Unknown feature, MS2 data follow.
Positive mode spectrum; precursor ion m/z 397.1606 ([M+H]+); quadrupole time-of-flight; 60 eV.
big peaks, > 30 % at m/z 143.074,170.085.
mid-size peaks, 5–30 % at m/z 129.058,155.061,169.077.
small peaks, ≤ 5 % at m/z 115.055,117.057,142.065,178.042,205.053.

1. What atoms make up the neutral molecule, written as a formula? C19H23ClF2N4O
2. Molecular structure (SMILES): CC1(C)Cc2c(cnn2-c2ccccc2Cl)CN(CC(=O)NCC(F)F)C1
